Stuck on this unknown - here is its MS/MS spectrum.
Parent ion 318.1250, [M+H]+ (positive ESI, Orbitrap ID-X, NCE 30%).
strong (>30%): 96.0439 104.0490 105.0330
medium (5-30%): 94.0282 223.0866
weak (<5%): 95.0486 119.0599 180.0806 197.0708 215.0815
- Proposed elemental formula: C19H15N3O2
- Which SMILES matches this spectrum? O=C(NN=C(N=Cc1ccco1)c1ccccc1)c1ccccc1
